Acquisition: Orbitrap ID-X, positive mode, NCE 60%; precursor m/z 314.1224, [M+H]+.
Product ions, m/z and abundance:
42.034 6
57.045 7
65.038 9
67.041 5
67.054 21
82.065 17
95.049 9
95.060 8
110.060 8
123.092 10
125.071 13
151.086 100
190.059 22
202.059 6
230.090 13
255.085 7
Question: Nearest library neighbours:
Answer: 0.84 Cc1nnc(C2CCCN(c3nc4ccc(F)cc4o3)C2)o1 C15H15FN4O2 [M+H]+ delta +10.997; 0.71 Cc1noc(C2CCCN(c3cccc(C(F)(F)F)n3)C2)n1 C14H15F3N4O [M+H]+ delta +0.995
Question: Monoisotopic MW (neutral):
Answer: 313.1150
Question: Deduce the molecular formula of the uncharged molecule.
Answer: C13H14F3N5O
Question: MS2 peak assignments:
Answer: 230.090 C10H11F3N3+; 190.059 C7H7F3N3+; 151.086 C8H11N2O+; 125.071 C6H9N2O+; 123.092 C7H11N2+; 82.065 C5H8N+; 67.054 C5H7+; 65.038 C5H5+
Question: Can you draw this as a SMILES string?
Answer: Cc1nnc(C2CCCN(c3nccc(C(F)(F)F)n3)C2)o1
Question: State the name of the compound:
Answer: 2-[3-(5-methyl-1,3,4-oxadiazol-2-yl)piperidin-1-yl]-4-(trifluoromethyl)pyrimidine
